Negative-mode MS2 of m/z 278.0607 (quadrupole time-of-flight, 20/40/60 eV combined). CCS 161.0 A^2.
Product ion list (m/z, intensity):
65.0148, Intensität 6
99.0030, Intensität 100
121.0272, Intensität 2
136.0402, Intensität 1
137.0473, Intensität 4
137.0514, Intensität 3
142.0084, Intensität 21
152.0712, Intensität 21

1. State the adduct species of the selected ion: [M-H]-
2. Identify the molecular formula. C12H13N3O3S
3. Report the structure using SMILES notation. COc1cc(CNC(=O)Nc2nccs2)ccc1O
